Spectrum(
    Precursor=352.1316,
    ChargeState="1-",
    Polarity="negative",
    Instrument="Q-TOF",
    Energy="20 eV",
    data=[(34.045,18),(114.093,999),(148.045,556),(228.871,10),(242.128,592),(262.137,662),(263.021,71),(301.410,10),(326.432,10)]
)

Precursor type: [M+HCOO]-. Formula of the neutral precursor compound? C15H18FN3O3. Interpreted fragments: 262.137 C14H17FN3O-; 242.128 C14H16N3O-; 148.045 C8H5FN2-; 114.093 C6H12NO-. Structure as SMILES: CCN(CC)C(=O)Cn1c(Cc2ccc(F)cc2)noc1=O.
